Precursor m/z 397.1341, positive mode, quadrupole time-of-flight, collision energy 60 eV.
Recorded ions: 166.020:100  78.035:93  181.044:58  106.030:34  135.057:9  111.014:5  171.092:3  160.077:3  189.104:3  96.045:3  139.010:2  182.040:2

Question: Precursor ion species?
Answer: [M+H]+
Question: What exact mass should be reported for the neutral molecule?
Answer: 396.1256
Question: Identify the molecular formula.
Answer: C20H20N4O3S
Question: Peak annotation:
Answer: 181.044 C8H9N2OS+; 166.020 C7H6N2OS+; 78.035 C5H4N+
Question: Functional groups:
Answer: amide; methoxy; benzene ring; pyridine; piperidine; thiazole
Question: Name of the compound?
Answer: N-(4-methoxy-1,3-benzothiazol-2-yl)-1-(pyridine-2-carbonyl)piperidine-4-carboxamide
Question: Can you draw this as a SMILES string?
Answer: COc1cccc2sc(NC(=O)C3CCN(C(=O)c4ccccn4)CC3)nc12
